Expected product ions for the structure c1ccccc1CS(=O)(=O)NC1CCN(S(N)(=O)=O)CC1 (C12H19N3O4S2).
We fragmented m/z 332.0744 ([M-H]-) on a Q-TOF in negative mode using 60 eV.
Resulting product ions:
63.9624 21
77.9658 100
78.9732 25
90.9859 9
144.0363 4
161.0401 9
162.0480 7
Collision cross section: 170.2
